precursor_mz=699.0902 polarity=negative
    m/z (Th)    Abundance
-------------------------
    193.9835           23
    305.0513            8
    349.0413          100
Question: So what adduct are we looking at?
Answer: [2M-H]-
Question: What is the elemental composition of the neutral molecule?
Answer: C16H15ClN2O3S
Question: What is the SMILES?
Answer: CC1(C(=O)O)CCN(C(=O)c2csc(-c3cccc(Cl)c3)n2)C1
Question: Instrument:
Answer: Bruker timsTOF Pro 2
Question: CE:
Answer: 20/40/60 eV combined
Question: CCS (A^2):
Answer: 237.4
